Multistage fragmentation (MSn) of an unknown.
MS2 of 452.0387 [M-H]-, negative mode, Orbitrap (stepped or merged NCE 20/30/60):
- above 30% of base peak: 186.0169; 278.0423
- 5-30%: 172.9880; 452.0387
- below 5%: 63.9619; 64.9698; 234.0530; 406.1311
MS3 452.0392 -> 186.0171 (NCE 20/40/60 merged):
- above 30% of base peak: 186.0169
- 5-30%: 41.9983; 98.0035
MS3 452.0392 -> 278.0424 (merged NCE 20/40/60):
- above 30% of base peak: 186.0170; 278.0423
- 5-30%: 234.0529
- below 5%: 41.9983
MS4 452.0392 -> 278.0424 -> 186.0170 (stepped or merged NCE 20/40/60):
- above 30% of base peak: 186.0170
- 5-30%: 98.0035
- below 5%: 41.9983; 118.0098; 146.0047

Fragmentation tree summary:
C18H12F6NO4S- -(C10H9F3O3S)-> C8H3F3NO-
Neutral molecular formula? C18H13F6NO4S
Structure, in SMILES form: N#Cc1c(Oc2cccc(OS(=O)(=O)CCCC(F)(F)F)c2)cccc1C(F)(F)F
Which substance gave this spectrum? BAY 59-3074
